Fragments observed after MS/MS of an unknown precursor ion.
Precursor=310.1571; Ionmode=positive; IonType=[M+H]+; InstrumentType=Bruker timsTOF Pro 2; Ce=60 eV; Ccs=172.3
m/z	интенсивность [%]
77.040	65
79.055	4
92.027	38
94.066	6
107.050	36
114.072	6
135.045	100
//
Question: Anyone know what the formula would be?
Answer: C15H20FN3O3
Question: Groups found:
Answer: amide, methoxy, tertiary amine, benzene ring, pyrrolidine
Question: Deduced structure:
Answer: COc1ccc(C(=O)NCC2CC(F)CN2CC(N)=O)cc1
